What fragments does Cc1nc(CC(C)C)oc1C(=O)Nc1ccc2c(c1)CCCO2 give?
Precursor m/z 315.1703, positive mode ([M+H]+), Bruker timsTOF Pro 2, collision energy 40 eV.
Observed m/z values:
97.053; 44 "C5H7NO+" / 98.061; 29 "C5H8NO+" / 110.097; 19 "C7H12N+" / 138.092; 25 "C8H12NO+" / 140.108; 100 "C8H14NO+" / 148.076; 29 "C9H10NO+" / 158.061; 7 "C10H8NO+" / 162.056; 11 "C9H8NO2+" /
166.087; 8 "C9H12NO2+" / 176.071; 7 "C10H10NO2+" / 176.108; 9 / 186.056; 5 / 186.092; 6 / 190.087; 12 / 287.140; 18 "C16H19N2O3+" / 315.171; 43 "C18H23N2O3+"
Ion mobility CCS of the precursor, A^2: 184.8
